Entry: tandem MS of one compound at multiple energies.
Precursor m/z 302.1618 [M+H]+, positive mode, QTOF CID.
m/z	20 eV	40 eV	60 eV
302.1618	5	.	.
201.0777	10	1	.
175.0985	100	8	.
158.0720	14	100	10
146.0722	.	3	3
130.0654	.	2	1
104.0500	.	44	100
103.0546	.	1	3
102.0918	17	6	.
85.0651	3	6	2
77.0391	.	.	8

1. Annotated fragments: 201.0777 C10H9N4O+; 175.0985 C9H11N4+; 158.0720 C9H8N3+; 102.0918 C5H12NO+
2. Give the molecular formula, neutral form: C15H19N5O2
3. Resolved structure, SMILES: C1COC(CNC(=O)NCc2nc(-c3ccccc3)n[nH]2)C1
